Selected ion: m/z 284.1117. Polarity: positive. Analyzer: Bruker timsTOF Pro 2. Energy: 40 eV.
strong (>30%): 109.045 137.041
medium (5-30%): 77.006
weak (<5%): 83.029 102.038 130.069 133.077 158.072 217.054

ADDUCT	[M+H]+
FORMULA	C14H18FNO2S
SMILES	Cc1cc(C(=O)N2CCS(=O)C(C)(C)C2)ccc1F
NAME	4-(4-fluoro-3-methylbenzoyl)-2,2-dimethyl-1lambda4-thiomorpholin-1-one
